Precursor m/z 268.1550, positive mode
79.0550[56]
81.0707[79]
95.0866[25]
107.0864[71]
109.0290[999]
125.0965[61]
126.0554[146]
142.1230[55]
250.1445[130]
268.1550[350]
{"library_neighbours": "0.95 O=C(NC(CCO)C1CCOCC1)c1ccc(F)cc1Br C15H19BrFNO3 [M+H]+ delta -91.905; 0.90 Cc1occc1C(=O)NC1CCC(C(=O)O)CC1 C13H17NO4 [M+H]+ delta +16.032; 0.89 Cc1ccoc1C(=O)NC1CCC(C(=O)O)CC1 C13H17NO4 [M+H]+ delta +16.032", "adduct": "[M+H]+", "formula": "C14H21NO4", "fragments": "250.1445 C14H20NO3+; 126.0554 C6H8NO2+; 109.0290 C6H5O2+", "smiles": "Cc1occc1C(=O)NC(CCO)C1CCOCC1", "name": "N-[3-hydroxy-1-(oxan-4-yl)propyl]-2-methylfuran-3-carboxamide", "instrument": "Bruker timsTOF Pro 2", "collision_energy": "20 eV", "ccs": "160.8"}
